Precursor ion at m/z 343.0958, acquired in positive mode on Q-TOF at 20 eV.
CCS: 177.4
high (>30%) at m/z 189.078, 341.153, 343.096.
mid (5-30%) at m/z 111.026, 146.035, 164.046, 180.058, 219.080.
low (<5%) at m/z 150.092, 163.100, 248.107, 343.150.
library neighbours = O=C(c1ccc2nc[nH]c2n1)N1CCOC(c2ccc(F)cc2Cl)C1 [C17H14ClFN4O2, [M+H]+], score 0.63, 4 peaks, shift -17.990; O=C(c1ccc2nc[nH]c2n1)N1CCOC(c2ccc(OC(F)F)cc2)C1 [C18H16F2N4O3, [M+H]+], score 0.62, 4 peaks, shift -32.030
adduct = [M+H]+
formula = C17H15ClN4O2
fragments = 189.078 C9H9N4O+, 180.058 C10H11ClN+, 146.035 C7H4N3O+
rdbe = 12
groups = amide; benzene ring; morpholine; imidazole; pyrimidine; aryl chloride
smiles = O=C(c1cn2cccnc2n1)N1CCOC(c2ccccc2Cl)C1
